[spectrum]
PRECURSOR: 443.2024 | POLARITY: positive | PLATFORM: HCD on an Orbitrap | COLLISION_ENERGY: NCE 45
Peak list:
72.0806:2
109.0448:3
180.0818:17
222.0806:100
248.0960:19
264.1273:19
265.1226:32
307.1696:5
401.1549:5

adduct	[M+H]+
formula	C22H27FN6OS
smiles	CC(C)Sc1nc(N2CCCC2)c2cnn(CCNC(=O)Cc3ccc(F)cc3)c2n1
